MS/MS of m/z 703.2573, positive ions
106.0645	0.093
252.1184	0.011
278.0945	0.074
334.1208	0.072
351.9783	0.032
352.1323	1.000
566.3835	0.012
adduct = [2M+H]+
formula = C16H21N3O4S
smiles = CC(Cc1ccc(NS(=O)(=O)c2cn(C(C)C)cn2)cc1)C(=O)O
instrument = Bruker timsTOF Pro 2
collision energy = 40 eV
ccs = 250.4
